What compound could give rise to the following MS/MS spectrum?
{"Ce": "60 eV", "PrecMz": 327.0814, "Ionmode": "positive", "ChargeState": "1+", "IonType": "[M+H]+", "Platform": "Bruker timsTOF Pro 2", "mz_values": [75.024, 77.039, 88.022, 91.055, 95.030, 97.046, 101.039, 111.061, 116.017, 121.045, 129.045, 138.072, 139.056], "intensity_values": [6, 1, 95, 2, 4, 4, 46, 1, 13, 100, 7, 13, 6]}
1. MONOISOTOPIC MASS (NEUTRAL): 326.0737
2. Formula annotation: C14H15FN2O4S
3. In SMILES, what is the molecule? CC(NC(=O)CN1CSCC1=O)(C(=O)O)c1ccc(F)cc1
